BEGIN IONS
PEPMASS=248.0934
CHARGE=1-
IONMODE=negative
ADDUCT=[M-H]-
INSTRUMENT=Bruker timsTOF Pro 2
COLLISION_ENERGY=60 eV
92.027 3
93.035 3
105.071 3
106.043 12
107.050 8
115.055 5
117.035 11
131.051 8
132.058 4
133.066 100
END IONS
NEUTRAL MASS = 249.1001
PRECURSOR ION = C13H14NO4-
FRAGMENTS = 133.066 C9H9O-; 132.058 C9H8O-; 131.051 C9H7O-; 117.035 C8H5O-; 115.055 C9H7-; 107.050 C7H7O-; 106.043 C7H6O-; 92.027 C6H4O-
FORMULA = C13H15NO4
RDBE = 7
GROUPS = carboxylic acid, amide, benzene ring
SMILES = C(CNC(=O)C1COc2ccccc2C1)C(=O)O
NAME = 3-[(3,4-dihydro-2H-1-benzopyran-3-yl)formamido]propanoic acid
